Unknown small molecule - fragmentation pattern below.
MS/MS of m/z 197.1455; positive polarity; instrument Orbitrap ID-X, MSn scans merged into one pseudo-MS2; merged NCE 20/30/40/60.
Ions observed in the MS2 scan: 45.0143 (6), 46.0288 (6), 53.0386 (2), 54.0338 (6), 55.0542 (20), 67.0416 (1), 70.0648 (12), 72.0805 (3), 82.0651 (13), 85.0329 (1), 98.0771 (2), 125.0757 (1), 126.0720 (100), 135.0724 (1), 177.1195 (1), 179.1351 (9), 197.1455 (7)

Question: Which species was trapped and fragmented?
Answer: [M+H-H2O]+
Question: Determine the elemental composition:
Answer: C9H19BN2O3
Question: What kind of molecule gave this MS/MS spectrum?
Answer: Carboxylic acids and derivatives / Amino acids, peptides, and analogues
Question: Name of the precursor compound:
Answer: Talabostat
Question: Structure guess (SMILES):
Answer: CC(C)C(N)C(=O)N1CCCC1B(O)O
